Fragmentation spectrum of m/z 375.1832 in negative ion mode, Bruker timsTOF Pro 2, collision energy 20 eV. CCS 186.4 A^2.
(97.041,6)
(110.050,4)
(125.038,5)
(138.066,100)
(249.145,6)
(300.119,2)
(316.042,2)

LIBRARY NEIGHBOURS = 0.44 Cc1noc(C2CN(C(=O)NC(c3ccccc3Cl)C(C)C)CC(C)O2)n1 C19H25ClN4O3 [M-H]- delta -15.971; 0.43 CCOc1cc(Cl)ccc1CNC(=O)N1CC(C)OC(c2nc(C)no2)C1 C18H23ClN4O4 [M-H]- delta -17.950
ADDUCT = [M-H]-
CANDIDATE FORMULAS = C19H25FN4O3 (-1.6 ppm), C16H31F3O4S (+2.6 ppm), C20H29N2O3P (-2.9 ppm), C15H29FN6S2 (+6.8 ppm); 71 CHNOPSFCl formulas within 10 ppm
FORMULA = C19H25FN4O3
GROUPS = urea; benzene ring; morpholine; aryl fluoride
SMILES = Cc1noc(C2CN(C(=O)NC(C)Cc3ccc(F)cc3C)CC(C)O2)n1
